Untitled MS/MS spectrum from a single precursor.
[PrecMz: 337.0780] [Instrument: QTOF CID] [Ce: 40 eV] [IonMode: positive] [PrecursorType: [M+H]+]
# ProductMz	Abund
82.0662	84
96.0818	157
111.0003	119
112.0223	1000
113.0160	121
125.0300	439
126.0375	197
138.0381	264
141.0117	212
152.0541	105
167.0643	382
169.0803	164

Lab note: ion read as [M+H]+, so M = 337.0780 - 1.0073 = 336.0707 Da.
Mass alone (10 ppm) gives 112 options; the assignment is C16H17ClN2O2S, error +2.4 ppm, RDBE 9.
Annotated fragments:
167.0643 C8H11N2S+, loss of C8H7ClO2
138.0381 C7H8NS+, loss of C9H10ClNO2
126.0375 C6H8NS+, loss of C10H10ClNO2
125.0300 C6H7NS+, loss of C10H11ClNO2
112.0223 C5H6NS+, loss of C11H12ClNO2
Substructures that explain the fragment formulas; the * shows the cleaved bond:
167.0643 *N1CCC(c2nccs2)CC1
Record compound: 2-(4-chlorophenoxy)-1-[4-(1,3-thiazol-2-yl)piperidin-1-yl]ethan-1-one [C16H17ClN2O2S] O=C(COc1ccc(Cl)cc1)N1CCC(c2nccs2)CC1
